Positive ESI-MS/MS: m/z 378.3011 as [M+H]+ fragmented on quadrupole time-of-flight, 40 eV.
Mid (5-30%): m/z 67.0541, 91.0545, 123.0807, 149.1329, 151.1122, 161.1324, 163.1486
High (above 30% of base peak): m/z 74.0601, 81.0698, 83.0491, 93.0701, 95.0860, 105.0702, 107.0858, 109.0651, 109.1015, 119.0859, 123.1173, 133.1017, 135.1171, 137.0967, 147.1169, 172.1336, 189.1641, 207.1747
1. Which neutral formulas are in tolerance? C23H39NO3 (+2.2 ppm), C18H40ClN5O (+4.5 ppm), C20H43NO3S (-6.7 ppm), C19H35N7O (+9.3 ppm); 13 CHNOPSFCl formulas within 10 ppm
2. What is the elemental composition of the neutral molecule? C23H39NO3
3. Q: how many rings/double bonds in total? 5
4. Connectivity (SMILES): CCC(C)(C)C1CCC2(CC1)CC2C(=O)N1CCOC2(CCOCC2)CC1
